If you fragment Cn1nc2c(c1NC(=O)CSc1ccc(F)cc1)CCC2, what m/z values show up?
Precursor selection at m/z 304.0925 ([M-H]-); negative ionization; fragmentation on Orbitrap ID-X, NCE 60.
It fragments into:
95.0302[309] [C6H4F-]; 127.0024[999] [C6H4FS-]; 136.0882[54] [C7H10N3-]; 140.0103[22] [C7H5FS-]; 141.0182[129] [C7H6FS-]; 166.9975[48] [C8H4FOS-]
